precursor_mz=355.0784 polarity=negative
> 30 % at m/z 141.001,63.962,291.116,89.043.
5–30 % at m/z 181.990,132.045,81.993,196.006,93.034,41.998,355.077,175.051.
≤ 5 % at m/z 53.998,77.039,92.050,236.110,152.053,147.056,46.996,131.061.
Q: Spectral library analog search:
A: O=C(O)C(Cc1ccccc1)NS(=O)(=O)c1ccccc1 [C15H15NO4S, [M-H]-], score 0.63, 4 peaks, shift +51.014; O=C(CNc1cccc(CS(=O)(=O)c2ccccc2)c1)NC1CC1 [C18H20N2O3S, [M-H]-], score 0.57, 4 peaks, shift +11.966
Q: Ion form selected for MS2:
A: [M-H]-
Q: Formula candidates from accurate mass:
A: C10H21ClN6O2S2 (+0.2 ppm), C9H21N6O3PS2 (+0.7 ppm), C15H20N2O4S2 (-2.2 ppm), C21H10F2N4 (-4.7 ppm), C15H18ClFN4OS (-4.8 ppm); 60 CHNOPSFCl formulas within 5 ppm
Q: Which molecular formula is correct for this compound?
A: C15H20N2O4S2
Q: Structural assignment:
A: S(CCNC(=O)CN1C(=O)c2ccccc2S1(=O)=O)C(C)(C)C
Q: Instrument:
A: Orbitrap ID-X, MSn scans merged into one pseudo-MS2
Q: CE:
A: NCE 15/20/40/60 merged
